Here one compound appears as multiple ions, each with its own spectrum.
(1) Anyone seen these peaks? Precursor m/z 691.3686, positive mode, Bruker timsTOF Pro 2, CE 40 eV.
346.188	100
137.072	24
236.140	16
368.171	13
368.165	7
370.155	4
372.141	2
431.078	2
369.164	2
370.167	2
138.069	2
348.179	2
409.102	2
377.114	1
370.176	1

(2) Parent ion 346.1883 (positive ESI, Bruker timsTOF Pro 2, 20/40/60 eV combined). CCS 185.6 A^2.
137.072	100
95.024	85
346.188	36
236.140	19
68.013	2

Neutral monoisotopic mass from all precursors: 345.1807 from 691.3686 as [2M+H]+, 345.1810 from 346.1883 as [M+H]+.
Formula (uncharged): C17H23N5O3. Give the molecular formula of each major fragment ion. from the [M+H]+ precursor, 236.140 C12H18N3O2+, 137.072 C7H9N2O+, 95.024 C4H3N2O+. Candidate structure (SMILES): n1c(C2CC2)noc1C1C(C)OCCN1C(=O)c1cn(C(C)C)cn1.
